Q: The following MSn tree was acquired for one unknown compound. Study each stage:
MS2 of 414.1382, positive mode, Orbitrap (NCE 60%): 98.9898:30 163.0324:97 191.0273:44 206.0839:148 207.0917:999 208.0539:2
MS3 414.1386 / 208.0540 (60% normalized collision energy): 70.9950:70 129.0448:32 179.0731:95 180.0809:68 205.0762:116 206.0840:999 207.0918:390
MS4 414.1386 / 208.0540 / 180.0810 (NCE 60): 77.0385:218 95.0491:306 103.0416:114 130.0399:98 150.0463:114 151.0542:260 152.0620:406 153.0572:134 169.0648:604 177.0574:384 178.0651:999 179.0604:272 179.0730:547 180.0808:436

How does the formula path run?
C23H20N5OS+, minus C14H10N2 gives C9H10N3OS+
How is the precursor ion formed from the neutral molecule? [M+H]+. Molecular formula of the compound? C23H19N5OS. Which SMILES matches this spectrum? O=C(Cc1csc(-n2cccc2)n1)NC(c1ccccc1)c1nc2ccccc2[nH]1.
